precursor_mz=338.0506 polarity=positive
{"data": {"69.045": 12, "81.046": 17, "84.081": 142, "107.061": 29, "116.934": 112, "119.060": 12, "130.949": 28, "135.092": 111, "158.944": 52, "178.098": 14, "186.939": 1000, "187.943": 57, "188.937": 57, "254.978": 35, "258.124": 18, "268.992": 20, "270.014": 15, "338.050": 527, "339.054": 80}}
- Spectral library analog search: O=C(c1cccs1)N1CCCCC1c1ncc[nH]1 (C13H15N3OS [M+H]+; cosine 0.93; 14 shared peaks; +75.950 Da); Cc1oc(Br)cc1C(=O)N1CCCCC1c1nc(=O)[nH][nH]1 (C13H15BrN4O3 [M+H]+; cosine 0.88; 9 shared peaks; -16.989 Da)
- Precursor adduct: [M+H]+
- What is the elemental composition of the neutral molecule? C14H16BrN3O2
- Assign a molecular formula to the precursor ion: C14H17BrN3O2+
- Please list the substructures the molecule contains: amide, piperidine, furan, imidazole, aryl bromide
- SMILES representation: Cc1oc(Br)cc1C(=O)N1CCCCC1c1ncc[nH]1
- Instrument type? Bruker timsTOF Pro 2
- Collision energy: 20/40/60 eV combined
- Collision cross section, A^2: 171.4
